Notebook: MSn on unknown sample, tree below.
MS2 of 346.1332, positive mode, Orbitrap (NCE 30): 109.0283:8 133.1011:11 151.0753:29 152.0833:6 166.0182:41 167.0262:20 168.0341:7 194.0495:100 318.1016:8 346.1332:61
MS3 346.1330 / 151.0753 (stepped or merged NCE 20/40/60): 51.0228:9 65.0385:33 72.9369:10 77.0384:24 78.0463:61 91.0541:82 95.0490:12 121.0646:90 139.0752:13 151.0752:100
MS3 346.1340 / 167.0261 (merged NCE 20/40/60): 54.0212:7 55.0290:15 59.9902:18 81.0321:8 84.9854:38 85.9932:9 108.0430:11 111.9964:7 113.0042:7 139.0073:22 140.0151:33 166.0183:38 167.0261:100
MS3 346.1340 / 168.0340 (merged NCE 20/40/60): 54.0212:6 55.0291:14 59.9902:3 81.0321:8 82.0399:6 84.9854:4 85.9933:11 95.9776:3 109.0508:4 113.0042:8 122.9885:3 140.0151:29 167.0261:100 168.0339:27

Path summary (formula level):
C16H20N5O2S+, minus C7H9N5S gives C9H11O2+
C16H20N5O2S+, minus C11H15O2 gives C5H5N5S+
C16H20N5O2S+, minus C11H14O2 gives C5H6N5S+
{"adduct": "[M+H]+", "formula": "C16H19N5O2S", "class": "Imidazopyrimidines / Purines and purine derivatives", "smiles": "CCCOc1ccc(OCCSc2nc3ncnc(N)c3[nH]2)cc1", "name": "8-{[2-(4-propoxyphenoxy)ethyl]sulfanyl}-9H-purin-6-amine"}
